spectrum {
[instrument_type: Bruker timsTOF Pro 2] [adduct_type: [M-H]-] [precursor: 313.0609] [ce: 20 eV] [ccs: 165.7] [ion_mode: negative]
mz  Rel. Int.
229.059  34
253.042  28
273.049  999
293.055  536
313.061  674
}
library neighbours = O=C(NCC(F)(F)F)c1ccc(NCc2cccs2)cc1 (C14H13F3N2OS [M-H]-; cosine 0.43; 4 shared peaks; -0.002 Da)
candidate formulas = C10H16ClFN2O6 (+0.3 ppm), C9H16F2N4O2S2 (-0.3 ppm), C14H10F4N2O2 (+1.1 ppm), C9H8F2N8O3 (-1.8 ppm), C12H10N8OS (-5.3 ppm); 73 CHNOPSFCl formulas within 10 ppm
formula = C14H10F4N2O2
smiles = O=C(Nc1cccn(CC(F)(F)F)c1=O)c1ccc(F)cc1
